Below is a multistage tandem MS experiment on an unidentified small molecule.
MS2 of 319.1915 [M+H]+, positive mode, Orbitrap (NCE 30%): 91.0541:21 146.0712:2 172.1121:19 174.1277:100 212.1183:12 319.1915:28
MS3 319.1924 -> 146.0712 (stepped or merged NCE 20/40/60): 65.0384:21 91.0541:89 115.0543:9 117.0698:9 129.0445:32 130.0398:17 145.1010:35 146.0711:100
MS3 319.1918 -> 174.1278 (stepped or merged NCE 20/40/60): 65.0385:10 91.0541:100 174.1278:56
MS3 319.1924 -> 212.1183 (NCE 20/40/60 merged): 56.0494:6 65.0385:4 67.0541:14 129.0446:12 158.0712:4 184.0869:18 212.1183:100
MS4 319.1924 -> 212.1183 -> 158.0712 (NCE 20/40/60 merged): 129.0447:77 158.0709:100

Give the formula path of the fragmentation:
C20H23N4+ -(C12H15N)-> C8H8N3+
C20H23N4+ -(C8H7N3)-> C12H16N+
C20H23N4+ -(C7H9N)-> C13H14N3+ -(C4H6)-> C9H8N3+
FORMULA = C20H22N4
SMILES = c1ccc(CN2CCC(Nc3ncnc4ccccc34)CC2)cc1
